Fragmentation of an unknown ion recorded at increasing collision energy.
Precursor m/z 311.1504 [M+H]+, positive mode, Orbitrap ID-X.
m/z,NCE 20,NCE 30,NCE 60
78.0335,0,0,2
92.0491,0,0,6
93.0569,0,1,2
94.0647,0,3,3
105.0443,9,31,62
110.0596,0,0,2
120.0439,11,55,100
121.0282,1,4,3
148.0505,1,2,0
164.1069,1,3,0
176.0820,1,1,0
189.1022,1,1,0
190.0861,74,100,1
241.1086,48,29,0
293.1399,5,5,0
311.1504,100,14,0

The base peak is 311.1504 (C17H19N4O2+) when the collision energy is low and 120.0439 (C7H6NO+) when it is high.
Annotate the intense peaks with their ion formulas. 241.1086 C13H13N4O+; 190.0861 C11H12NO2+; 120.0439 C7H6NO+; 105.0443 C6H5N2+
Formula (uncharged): C17H18N4O2
Molecular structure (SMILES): CCCC(=O)Nc1ccc(C(=O)NN=Cc2cccnc2)cc1
